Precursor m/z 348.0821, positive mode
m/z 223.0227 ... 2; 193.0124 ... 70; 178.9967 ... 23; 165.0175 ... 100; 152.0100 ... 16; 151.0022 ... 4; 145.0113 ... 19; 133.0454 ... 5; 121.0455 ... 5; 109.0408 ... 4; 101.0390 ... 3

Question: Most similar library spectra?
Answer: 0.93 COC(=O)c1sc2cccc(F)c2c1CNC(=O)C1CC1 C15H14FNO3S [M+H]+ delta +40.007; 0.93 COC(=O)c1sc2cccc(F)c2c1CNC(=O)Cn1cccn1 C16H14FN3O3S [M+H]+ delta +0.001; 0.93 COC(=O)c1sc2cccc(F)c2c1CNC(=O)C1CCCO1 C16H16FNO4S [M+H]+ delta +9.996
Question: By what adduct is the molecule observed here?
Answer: [M+H]+
Question: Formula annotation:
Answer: C16H14FN3O3S
Question: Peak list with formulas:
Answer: 193.0124 C10H6FOS+; 178.9967 C9H4FOS+; 165.0175 C9H6FS+; 151.0022 C8H4FS+
Question: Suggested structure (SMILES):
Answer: n1ccn(C)c1C(=O)NCc1c(C(=O)OC)sc2cccc(F)c12
Question: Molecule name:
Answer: methyl 4-fluoro-3-{[(1-methyl-1H-imidazol-2-yl)formamido]methyl}-1-benzothiophene-2-carboxylate
Question: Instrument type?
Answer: Bruker timsTOF Pro 2
Question: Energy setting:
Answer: 60 eV
Question: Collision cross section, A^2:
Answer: 174.8
